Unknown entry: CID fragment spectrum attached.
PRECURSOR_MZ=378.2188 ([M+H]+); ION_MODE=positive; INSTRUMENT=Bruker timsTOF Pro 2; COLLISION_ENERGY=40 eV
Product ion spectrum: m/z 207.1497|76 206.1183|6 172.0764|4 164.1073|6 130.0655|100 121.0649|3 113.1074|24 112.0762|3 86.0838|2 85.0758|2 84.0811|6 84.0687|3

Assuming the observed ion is [M+H]+, M is 378.2188 - 1.0073 = 377.2115 Da.
Formula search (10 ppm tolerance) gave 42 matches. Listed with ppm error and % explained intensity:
C20H28FN3O3 +0.1 ppm, 100%
C23H27N3O2 +3.2 ppm, 100%
C18H28ClN7 +5.4 ppm, 95%
C20H31N3O2S -5.8 ppm, 100%
C16H24FN9O +7.3 ppm, 98%
Tied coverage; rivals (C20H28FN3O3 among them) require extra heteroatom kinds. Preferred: C23H27N3O2, +3.2 ppm, RDBE 12.
Assign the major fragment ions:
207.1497 C12H19N2O+, loss of C11H9NO
172.0764 C11H10NO+, loss of C12H18N2O
164.1073 C10H14NO+, loss of C13H14N2O
130.0655 C9H8N+, loss of C14H20N2O2; indolylmethyl (quinolinium)
113.1074 C6H13N2+, loss of C17H15NO2
84.0811 C5H10N+, loss of C18H18N2O2
Observed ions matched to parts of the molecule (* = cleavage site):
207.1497 *N1CCN(CCOc2ccccc2)CC1
172.0764 *C(=O)CCc1c[nH]c2ccccc12
130.0655 *Cc1c[nH]c2ccccc12
113.1074 *CCN1CCN(*)CC1
Result: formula C23H27N3O2, SMILES O=C(CCc1c[nH]c2ccccc12)N1CCN(CCOc2ccccc2)CC1
